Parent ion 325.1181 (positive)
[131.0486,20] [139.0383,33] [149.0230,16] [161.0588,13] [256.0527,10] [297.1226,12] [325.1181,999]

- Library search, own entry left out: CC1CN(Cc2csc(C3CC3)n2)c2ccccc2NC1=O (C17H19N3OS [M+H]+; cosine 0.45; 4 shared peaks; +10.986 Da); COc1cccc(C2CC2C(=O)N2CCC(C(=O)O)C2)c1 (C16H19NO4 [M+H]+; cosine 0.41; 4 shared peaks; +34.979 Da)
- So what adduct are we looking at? [M+H]+
- Mass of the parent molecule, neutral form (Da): 324.1110
- Chemical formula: C18H16N2O4
- The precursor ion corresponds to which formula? C18H17N2O4+
- What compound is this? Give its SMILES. N#Cc1c(N2CCCCC2)cc(-c2ccc3c(c2)OCO3)oc1=O
- Instrument: Orbitrap ID-X
- Energy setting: 20% (normalized)
